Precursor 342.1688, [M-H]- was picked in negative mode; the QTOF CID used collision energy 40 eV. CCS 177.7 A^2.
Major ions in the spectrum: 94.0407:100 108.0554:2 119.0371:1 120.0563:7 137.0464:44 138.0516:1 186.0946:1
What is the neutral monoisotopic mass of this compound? 343.1757. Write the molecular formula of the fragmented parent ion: C16H20N7O2-. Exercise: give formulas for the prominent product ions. 137.0464 C5H5N4O-, 120.0563 C6H6N3-, 94.0407 C4H4N3-. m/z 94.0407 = C4H4N3-. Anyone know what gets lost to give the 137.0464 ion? C11H15N3O. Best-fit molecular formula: C16H21N7O2. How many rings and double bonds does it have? 10. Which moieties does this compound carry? amide; lactam; pyrazole. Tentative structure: C1(=O)CC(Nc2cncc(C(N)=O)n2)C(c2c(C)nn(C)c2C)N1C.
